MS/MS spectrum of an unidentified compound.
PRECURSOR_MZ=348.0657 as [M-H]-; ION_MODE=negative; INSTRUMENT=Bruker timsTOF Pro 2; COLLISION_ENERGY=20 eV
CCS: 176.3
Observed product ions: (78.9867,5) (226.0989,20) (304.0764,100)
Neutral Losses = CO2 (carbon dioxide) to 304.0764
Formula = C15H15N3O5S
Rdbe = 10
Smiles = Cc1ccc(NS(C)(=O)=O)c(NC(=O)c2cccc(C(=O)O)n2)c1
